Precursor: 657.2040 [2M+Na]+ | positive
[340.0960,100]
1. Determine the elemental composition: C17H16FNO4
2. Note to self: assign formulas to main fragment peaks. 340.0960 C17H16FNNaO4+
3. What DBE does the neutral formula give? 10
4. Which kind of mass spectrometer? Bruker timsTOF Pro 2
5. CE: 20 eV
6. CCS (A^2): 233.8
